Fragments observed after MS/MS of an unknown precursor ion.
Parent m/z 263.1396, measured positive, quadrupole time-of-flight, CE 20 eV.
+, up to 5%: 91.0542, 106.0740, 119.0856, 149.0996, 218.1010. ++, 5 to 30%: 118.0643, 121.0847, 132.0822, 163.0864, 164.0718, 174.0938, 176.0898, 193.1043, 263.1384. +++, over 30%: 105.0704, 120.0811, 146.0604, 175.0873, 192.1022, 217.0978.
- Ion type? [M+H-NH3]+
- Formula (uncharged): C14H21N3O3
- Compound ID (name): 3-[({[2-(ethoxymethyl)phenyl]methyl}carbamoyl)amino]propanamide
- Report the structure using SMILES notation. CCOCc1ccccc1CNC(=O)NCCC(N)=O
